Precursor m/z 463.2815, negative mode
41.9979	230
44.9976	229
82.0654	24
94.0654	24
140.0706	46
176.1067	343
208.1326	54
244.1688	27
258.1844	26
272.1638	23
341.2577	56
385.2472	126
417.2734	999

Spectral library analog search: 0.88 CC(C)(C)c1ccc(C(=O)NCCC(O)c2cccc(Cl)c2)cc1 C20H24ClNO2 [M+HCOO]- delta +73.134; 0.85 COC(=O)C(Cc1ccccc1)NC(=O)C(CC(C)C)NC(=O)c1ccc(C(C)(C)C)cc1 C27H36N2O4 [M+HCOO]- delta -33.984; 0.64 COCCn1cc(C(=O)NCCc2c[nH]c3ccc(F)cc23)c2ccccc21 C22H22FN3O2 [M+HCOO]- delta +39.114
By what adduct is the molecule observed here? [M+HCOO]-
Possible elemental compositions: C24H38N2O4 (+0.3 ppm), C19H39ClN6O2 (+2.4 ppm), C22H43O5P (-3.6 ppm), C15H37F3N8S (+4.5 ppm); 20 CHNOPSFCl formulas within 5 ppm
Identify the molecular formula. C24H38N2O4
Molecular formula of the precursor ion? C25H39N2O6-
Which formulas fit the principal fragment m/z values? 44.9976 CHO2-, 41.9979 CNO-
Assigned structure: COC(=O)C(CC(C)C)NC(=O)C(CC(C)C)NC(=O)c1ccc(C(C)(C)C)cc1
Instrument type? Orbitrap ID-X
CE: stepped or merged NCE 15/20/60
